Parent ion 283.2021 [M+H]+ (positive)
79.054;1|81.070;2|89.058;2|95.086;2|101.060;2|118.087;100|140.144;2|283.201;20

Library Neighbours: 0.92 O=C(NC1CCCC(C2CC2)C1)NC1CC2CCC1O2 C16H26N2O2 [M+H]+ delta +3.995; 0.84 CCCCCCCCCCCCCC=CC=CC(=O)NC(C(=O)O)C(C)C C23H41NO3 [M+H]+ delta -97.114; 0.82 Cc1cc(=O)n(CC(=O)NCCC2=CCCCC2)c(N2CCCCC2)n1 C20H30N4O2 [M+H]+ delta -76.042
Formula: C15H26N2O3
Precursor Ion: C15H27N2O3+
Smiles: O=C(NCCC1CC2CCC1C2)NCC1COCCO1
Instrument: Bruker timsTOF Pro 2
Collision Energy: 20/40/60 eV combined
Ccs: 174.3
